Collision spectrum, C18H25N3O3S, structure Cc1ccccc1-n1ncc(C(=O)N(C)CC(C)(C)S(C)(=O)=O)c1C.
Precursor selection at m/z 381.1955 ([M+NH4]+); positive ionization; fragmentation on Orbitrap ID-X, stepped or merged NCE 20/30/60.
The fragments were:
DOMINANT, >30%:
70.0649 82.0649 [C5H8N+] 130.0861 151.1228 171.0805 210.1363 224.1070 381.1919
INTERMEDIATE, 5-30%:
80.0492 115.0538 128.0617 129.0694 141.0695 142.0861 152.0616 153.0696 181.0647 194.0963
